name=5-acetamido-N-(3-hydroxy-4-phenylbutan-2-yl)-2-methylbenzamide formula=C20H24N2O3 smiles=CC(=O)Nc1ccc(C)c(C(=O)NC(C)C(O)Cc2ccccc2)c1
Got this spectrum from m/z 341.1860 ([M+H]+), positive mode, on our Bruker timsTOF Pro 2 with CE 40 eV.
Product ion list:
mz | relative abundance
234.1033 | 4
187.0622 | 5
176.0709 | 100
148.0762 | 63
134.0600 | 3
131.0856 | 8
107.0500 | 8
106.0652 | 51
91.0552 | 11
79.0553 | 9
77.0390 | 6
